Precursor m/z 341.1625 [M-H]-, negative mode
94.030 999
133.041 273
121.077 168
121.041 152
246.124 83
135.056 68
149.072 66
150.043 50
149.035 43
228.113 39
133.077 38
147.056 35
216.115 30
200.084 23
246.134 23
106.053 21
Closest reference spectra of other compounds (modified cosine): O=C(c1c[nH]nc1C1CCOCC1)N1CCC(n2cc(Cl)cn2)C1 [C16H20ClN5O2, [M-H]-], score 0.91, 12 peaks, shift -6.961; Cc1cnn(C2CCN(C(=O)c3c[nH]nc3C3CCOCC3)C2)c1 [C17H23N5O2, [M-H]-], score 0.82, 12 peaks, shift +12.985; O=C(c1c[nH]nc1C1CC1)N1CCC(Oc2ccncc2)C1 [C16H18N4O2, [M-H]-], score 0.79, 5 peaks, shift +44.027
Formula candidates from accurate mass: C11H28ClN6O2P (-0.6 ppm), C18H22N4O3 (+1.7 ppm), C12H23N8O2P (+4.7 ppm), C13H20F2N8O (-8.9 ppm); 47 CHNOPSFCl formulas within 10 ppm
Formula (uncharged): C18H22N4O3
Deduced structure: O=C(c1c[nH]nc1C1CCOCC1)N1CCC(Oc2ccccn2)C1
Q: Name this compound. 2-({1-[3-(oxan-4-yl)-1H-pyrazole-4-carbonyl]pyrrolidin-3-yl}oxy)pyridine
Instrument: Bruker timsTOF Pro 2
CE: 60 eV
Collision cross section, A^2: 191.2
